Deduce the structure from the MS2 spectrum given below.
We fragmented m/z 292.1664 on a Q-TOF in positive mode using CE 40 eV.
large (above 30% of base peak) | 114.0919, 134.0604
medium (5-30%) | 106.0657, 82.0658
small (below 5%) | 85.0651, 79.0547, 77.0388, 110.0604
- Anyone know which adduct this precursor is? [M+H]+
- Neutral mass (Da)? 291.1583
- Precursor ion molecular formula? C15H22N3O3+
- Propose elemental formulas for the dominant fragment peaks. 134.0604 C8H8NO+; 114.0919 C6H12NO+; 106.0657 C7H8N+; 85.0651 C5H9O+; 82.0658 C5H8N+
- Identify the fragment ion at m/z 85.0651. C5H9O+
- Going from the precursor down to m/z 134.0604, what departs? C7H14N2O2
- Neutral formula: C15H21N3O3
- Sum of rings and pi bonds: 7
- Groups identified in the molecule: amide; methoxy; pyridine; pyrrolidine
- Please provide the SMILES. COCC1(C(N)=O)CCCN1C(=O)Cc1ccc(C)nc1
